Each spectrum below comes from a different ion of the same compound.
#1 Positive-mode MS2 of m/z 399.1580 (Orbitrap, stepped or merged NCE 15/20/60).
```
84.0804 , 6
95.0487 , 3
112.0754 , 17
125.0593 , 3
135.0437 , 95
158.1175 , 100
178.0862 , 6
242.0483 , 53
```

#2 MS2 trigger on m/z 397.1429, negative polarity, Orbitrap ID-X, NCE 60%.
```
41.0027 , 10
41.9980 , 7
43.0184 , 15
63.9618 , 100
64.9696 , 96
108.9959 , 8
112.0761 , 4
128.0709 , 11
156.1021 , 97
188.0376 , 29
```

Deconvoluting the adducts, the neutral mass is 398.1507 from 399.1580 as [M+H]+; 398.1502 from 397.1429 as [M-H]-.
{"formula": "C18H26N2O6S", "fragments": "from the [M-H]- precursor, 188.0376 C7H10NO3S-; 156.1021 C8H14NO2-; 64.9696 HO2S-; 63.9618 O2S-; 43.0184 C2H3O-", "smiles": "CCOC(=O)C1CCN(S(=O)(=O)CCNC(=O)c2ccc(OC)cc2)CC1"}
